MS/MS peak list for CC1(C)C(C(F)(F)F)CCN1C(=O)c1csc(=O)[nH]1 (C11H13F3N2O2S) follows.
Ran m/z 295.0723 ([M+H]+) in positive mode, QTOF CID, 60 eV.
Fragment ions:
**BIG PEAKS, > 30 %** 71.991 [C2H2NS+] 127.981 [C4H2NO2S+] 128.088 [C7H11FN+]
**MID-SIZE PEAKS, 5–30 %** 99.986 109.046 108.082 91.056 111.061 [C7H8F+]
CCS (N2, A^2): 155.2
